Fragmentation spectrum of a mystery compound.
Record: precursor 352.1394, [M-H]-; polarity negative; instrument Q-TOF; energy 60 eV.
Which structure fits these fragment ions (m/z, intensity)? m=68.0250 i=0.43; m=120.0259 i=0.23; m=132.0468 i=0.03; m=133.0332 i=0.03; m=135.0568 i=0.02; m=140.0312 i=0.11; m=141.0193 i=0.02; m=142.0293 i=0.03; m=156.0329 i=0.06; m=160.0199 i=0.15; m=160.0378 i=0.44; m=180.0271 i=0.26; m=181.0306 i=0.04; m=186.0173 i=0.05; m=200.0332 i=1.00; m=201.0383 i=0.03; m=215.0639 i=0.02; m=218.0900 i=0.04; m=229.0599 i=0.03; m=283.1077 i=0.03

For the [M-H]- case the neutral comes to 352.1394 + 1.0073 = 353.1467 Da.
How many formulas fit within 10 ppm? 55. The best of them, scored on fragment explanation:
C16H18F3N5O +0.9 ppm, 99%
C18H24FNO3S +1.7 ppm, 88%
C12H25FN5O2PS +4.6 ppm, 87%
C18H27NO2S2 -4.7 ppm, 88%
C13H27N3O4S2 +6.7 ppm, 89%
Note: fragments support C16H18F3N5O best. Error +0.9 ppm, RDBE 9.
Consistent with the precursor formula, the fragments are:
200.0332 C9H5F3NO-, loss of C7H12N4
180.0271 C9H4F2NO-, loss of C7H13FN4
160.0378 C7H5F3N-, loss of C9H12N4O
120.0259 C7H3FN-, loss of C9H14F2N4O
68.0250 C2H2N3-, loss of C14H15F3N2O
Bond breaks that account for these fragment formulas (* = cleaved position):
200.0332 *CC(=O)Nc1ccccc1C(F)(F)F
160.0378 *Nc1ccccc1C(F)(F)F
68.0250 *n1ccnn1
Hence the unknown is O=C(CN1CCCC(n2ccnn2)C1)Nc1ccccc1C(F)(F)F, corresponding to C16H18F3N5O.
